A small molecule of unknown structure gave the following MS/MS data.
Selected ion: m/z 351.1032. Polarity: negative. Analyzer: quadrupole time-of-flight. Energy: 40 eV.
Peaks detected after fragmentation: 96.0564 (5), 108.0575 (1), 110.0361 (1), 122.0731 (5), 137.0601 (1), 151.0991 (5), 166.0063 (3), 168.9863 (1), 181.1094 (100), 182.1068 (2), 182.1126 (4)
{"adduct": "[M-H]-", "fragments": "181.1094 C8H13N4O-, 151.0991 C7H11N4-, 96.0564 C4H6N3-", "formula": "C16H18ClFN4O2", "smiles": "Cc1nnc(C2OCCC2CNC(=O)Cc2cccc(Cl)c2F)[nH]1"}
